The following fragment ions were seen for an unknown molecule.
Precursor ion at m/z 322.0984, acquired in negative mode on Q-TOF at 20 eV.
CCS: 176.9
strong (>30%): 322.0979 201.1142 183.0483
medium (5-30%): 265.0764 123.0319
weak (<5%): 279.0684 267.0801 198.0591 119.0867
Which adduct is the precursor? [M-H]-. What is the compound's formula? C13H17N5O3S. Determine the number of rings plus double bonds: 8. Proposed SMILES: CCCc1ccc(S(=O)(=O)Nc2[nH]nnc2C(=O)NC)cc1.
